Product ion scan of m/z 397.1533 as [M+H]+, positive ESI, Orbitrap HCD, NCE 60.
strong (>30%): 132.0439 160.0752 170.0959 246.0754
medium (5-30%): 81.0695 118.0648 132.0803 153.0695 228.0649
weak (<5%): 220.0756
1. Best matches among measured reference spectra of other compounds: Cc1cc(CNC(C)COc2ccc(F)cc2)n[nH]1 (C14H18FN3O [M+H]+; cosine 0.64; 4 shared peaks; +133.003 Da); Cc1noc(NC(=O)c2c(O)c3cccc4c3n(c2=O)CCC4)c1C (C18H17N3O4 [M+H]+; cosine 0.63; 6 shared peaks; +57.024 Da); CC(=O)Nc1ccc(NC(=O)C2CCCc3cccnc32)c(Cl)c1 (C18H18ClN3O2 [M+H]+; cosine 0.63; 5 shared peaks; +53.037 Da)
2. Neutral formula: C25H20N2O3
3. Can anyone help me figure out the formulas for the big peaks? 228.0649 C13H10NO3+; 170.0959 C12H12N+; 160.0752 C10H10NO+; 153.0695 C12H9+; 132.0439 C8H6NO+
4. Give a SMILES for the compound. O=C(Nc1ccccc1-c1ccccc1)c1c(O)c2cccc3c2n(c1=O)CCC3
